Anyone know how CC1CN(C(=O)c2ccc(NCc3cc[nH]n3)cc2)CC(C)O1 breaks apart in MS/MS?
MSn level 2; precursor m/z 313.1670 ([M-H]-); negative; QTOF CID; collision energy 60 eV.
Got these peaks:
+++ (above 30% of base peak) | 92.0513
++ (5-30%) | 91.0436	119.0374	120.0451	233.1278
+ (below 5%) | 90.0370
Collision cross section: 190.6
